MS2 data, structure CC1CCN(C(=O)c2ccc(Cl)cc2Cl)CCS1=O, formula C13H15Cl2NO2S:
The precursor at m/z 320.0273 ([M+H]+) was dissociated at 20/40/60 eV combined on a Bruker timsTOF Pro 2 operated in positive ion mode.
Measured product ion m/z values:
strong (>30%): 172.957
medium (5-30%): 108.985 130.069 144.962 244.030 265.981 320.028
weak (<5%): 302.018
